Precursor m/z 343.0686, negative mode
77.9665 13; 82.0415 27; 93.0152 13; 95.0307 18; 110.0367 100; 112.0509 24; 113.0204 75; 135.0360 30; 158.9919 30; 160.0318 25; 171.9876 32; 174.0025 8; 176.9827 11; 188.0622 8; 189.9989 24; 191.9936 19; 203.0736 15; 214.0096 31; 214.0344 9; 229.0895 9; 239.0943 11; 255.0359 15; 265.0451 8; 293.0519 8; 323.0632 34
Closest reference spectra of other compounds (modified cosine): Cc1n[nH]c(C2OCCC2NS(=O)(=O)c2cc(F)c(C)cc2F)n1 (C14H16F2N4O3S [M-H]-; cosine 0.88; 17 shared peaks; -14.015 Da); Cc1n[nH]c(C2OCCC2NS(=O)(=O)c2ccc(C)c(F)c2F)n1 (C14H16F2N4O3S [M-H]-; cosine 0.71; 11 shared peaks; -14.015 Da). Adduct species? [M-H]-. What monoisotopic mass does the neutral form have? 344.0755. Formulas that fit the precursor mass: C13H14F2N4O3S (+1.2 ppm), C15H20O5S2 (+1.9 ppm), C17H17N2O2PS (+3.0 ppm), C16H19ClFO3P (+4.2 ppm), C9H21N4O4PS2 (+4.9 ppm); 112 CHNOPSFCl formulas within 10 ppm. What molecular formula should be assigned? C13H14F2N4O3S. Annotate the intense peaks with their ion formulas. 323.0632 C13H12FN4O3S-, 171.9876 C6H3FNO2S-, 113.0204 C6H3F2-. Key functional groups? sulfonamide, benzene ring, aryl fluoride. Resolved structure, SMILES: n1c(C)n[nH]c1C1OCCC1NS(=O)(=O)c1ccc(F)cc1F. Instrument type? Bruker timsTOF Pro 2. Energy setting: 40 eV. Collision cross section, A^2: 170.6.
